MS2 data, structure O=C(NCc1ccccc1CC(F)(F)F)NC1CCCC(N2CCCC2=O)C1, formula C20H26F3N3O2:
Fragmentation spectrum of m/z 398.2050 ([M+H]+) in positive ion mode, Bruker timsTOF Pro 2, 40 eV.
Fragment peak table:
166.1236:100 173.0580:38 86.0604:30 81.0703:6 153.0516:5 124.0766:2
